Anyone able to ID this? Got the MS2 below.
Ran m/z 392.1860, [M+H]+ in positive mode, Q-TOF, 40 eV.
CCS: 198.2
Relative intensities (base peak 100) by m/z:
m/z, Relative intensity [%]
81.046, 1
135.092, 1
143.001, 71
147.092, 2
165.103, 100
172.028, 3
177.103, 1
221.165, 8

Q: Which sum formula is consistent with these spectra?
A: C19H26ClN5O2
Q: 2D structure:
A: Cn1cc(Cl)c(C(=O)N2CC3(CCOCC3)C2c2cnn(C(C)(C)C)c2)n1
